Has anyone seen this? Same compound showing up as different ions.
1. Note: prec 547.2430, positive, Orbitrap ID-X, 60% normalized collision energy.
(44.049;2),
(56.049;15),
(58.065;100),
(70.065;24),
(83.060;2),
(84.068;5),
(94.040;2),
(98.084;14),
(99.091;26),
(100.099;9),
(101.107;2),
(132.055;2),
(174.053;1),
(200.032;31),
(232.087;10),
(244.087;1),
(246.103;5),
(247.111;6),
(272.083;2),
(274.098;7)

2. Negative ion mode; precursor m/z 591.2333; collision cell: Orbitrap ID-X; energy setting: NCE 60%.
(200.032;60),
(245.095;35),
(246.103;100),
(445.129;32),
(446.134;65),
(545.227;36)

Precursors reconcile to 546.2357 from 547.2430 as [M+H]+, 546.2351 from 591.2333 as [M+HCOO]-.
Formula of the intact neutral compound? C30H29F3N6O. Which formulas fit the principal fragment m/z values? from the [M+H]+ precursor, 200.032 C9H5F3NO+, 99.091 C5H11N2+, 70.065 C4H8N+, 58.065 C3H8N+, 56.049 C3H6N+. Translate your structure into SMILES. CCc1ccc(C(=O)Nc2cc(CN3CCN(C)CC3)cc(C(F)(F)F)c2)cc1C#Cc1cnc2ccnn2c1.
